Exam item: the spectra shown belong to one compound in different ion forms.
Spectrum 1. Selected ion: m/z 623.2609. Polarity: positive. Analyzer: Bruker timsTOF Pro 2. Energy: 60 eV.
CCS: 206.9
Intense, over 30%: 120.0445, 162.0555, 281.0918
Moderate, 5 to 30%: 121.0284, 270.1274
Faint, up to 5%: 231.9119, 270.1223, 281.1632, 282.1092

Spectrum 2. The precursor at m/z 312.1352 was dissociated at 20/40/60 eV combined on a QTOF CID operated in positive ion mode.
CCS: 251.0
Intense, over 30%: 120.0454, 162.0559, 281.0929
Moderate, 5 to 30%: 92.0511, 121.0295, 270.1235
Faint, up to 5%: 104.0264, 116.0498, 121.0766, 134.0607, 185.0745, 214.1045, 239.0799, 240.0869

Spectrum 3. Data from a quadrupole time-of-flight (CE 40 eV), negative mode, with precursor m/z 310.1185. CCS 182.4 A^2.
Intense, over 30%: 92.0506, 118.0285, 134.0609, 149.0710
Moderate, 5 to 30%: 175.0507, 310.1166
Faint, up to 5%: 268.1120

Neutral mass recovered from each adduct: 311.1268 from 623.2609 as [2M+H]+, 311.1279 from 312.1352 as [M+H]+, 311.1258 from 310.1185 as [M-H]-.
Question: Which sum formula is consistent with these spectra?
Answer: C17H17N3O3
Question: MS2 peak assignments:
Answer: from the [M-H]- precursor, 175.0507 C9H7N2O2-, 149.0710 C8H9N2O-, 134.0609 C8H8NO-, 118.0285 C7H4NO-, 92.0506 C6H6N-
Question: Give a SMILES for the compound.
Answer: CNC(=O)c1ccc(NC(=O)c2ccc(NC(C)=O)cc2)cc1
Question: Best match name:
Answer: 4-(4-acetamidobenzamido)-N-methylbenzamide
